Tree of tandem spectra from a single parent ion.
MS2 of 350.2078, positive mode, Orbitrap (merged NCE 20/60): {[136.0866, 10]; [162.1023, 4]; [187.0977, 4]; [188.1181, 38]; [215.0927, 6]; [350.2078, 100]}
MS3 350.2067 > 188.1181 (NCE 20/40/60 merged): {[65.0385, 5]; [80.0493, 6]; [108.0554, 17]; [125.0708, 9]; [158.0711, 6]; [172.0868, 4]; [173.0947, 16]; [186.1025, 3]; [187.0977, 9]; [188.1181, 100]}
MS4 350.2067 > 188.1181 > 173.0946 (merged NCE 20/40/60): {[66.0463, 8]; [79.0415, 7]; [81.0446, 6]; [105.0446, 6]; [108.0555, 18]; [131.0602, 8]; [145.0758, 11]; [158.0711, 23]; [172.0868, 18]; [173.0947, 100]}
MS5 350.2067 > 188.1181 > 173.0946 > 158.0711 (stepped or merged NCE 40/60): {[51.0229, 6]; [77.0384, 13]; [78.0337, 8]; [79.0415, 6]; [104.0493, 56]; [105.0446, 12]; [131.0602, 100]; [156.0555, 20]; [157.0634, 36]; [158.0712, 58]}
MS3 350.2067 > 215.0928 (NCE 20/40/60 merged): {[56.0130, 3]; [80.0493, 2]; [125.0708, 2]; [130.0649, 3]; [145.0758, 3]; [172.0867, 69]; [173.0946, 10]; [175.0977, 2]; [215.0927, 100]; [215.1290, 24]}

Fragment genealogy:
C19H24N7+ -(C8H10N4)-> C11H14N3+ -(CH3)-> C10H11N3+ -(CH3)-> C9H8N3+
Precursor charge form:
[M+H]+
Candidate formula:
C19H23N7
Propose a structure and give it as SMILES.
CCc1cnc(N2CCC(c3nnc4ccc(C5CC5)nn34)CC2)nc1
